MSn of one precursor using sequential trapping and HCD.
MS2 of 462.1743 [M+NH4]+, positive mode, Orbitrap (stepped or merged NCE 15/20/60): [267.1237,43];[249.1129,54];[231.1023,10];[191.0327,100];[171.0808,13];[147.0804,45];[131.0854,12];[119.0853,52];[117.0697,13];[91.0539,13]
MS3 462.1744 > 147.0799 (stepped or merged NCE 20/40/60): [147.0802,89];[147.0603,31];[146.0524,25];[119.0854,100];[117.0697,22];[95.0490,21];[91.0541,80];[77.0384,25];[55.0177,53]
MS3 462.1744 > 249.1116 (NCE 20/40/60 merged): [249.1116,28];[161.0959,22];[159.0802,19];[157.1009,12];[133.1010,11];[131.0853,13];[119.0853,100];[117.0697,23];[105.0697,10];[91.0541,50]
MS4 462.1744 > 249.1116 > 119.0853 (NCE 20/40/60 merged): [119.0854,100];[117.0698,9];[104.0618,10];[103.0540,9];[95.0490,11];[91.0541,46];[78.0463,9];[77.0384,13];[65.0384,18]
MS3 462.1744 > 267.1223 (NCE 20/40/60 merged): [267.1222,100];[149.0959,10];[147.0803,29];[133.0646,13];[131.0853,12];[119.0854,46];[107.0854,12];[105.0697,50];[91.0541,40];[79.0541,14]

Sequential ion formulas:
C24H29FNO5S+ -(C14H18FNO4S)-> C10H11O+
C24H29FNO5S+ -(C10H12FNOS)-> C14H17O4+ -(C5H6O4)-> C9H11+
C24H29FNO5S+ -(C10H10FNS)-> C14H19O5+
{"formula": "C24H25FO5S", "smiles": "Cc1ccc(C2OC(CO)C(O)C(O)C2O)cc1Cc1ccc(-c2ccc(F)cc2)s1", "name": "Canagliflozin"}
